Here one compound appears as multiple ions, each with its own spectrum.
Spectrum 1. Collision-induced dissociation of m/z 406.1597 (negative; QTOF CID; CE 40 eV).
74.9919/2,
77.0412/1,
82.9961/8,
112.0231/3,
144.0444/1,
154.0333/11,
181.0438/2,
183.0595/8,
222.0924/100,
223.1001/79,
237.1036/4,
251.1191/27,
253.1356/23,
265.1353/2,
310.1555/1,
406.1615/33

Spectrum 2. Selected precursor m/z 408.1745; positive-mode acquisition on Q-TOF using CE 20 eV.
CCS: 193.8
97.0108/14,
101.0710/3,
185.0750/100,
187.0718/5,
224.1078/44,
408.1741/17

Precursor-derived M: 407.1670 from 406.1597 as [M-H]-, 407.1672 from 408.1745 as [M+H]+.
Which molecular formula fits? C23H25N3O2S. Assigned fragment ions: from the [M+H]+ precursor, 224.1078 C15H14NO+, 185.0750 C8H13N2OS+, 101.0710 C4H9N2O+, 97.0108 C5H5S+. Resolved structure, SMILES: CC(c1cccc(NC(=O)c2ccccc2)c1)N(C)CC(=O)NCc1cccs1.
